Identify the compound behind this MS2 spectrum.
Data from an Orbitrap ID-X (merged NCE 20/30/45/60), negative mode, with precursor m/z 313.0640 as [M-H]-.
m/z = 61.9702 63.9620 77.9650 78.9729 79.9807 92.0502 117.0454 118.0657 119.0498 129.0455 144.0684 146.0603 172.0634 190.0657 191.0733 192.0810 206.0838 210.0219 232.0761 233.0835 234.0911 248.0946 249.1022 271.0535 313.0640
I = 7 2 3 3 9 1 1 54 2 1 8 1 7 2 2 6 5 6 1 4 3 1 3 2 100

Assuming [M-H]-, subtracting the adduct gives 313.0640 + 1.0073 = 314.0713 Da for the neutral.
5 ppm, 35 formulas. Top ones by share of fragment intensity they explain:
C10H15N6O2PS -0.7 ppm, 89%
C16H14N2O3S -3.9 ppm, 100%
C8H16ClFN6O2S -4.9 ppm, 91%
Final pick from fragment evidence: C16H14N2O3S, at -3.9 ppm, RDBE 11.
Main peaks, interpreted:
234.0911 C16H12NO-, loss of HNO2S
233.0835 C16H11NO-, loss of H2NO2S
192.0810 C14H10N-, loss of C2H3NO3S
118.0657 C8H8N-, loss of C8H5NO3S
79.9807 H2NO2S-, loss of C16H11NO
78.9729 HNO2S-, loss of C16H12NO
77.9650 NO2S-, loss of C16H13NO
61.9702 NOS-, loss of C16H13NO2
Bond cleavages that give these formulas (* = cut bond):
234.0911 *c1ccc(-c2c(-c3ccccc3)noc2C)cc1
233.0835 *c1ccc(-c2c(-c3ccccc3)noc2C)cc1
79.9807 *S(N)(=O)=O
78.9729 *S(N)(=O)=O
Hit: Valdecoxib, C16H14N2O3S, o1nc(-c2ccccc2)c(-c2ccc(S(N)(=O)=O)cc2)c1C
